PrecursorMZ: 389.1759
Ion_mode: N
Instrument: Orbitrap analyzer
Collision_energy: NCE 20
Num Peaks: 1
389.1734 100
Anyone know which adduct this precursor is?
[M-H]-
State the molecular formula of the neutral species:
C25H26O4
What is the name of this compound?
Erysubin f
Any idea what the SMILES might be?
C(C)(C)=CCc1c(O)ccc2c(=O)c(-c3ccc(O)c(CC=C(C)C)c3)coc12
Family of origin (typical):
Fabaceae
